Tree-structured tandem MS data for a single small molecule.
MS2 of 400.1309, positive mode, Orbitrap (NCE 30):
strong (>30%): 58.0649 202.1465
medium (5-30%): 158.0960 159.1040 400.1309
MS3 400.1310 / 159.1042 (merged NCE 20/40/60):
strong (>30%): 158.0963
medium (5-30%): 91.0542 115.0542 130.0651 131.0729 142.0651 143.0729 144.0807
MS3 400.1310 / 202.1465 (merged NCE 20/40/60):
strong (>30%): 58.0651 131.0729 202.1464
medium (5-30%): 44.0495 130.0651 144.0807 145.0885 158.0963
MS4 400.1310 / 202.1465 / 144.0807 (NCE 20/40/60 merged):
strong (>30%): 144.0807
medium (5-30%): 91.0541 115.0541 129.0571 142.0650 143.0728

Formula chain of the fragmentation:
C18H21F3N3O2S+, minus C7H8F3N2O2S gives C11H13N+
C18H21F3N3O2S+, minus C5H3F3NO2S gives C13H18N2+, minus C3H8N gives C10H10N+
Which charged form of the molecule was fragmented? [M+H]+
Candidate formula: C18H20F3N3O2S
Give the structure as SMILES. Cc1ccc2c(c1)C1CN(C)CCC1N2S(=O)(=O)c1c[nH]c(C(F)(F)F)c1
